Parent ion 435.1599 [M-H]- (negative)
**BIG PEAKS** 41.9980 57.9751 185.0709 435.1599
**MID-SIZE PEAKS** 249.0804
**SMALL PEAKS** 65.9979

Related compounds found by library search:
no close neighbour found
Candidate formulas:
C24H25ClN4O2 (+1.3 ppm), C22H24N6O2S (-2.2 ppm), C22H21FN6O3 (+2.9 ppm), C18H26F6O5 (-2.9 ppm); 107 CHNOPSFCl formulas within 5 ppm
Formula:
C22H24N6O2S
Compound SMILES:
C1CCC(C)CN1c1nn2c(C(=O)NCCc3c[nH]c4ccccc34)cc(=O)nc2s1
Instrument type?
Orbitrap ID-X
Which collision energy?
stepped or merged NCE 20/30/60
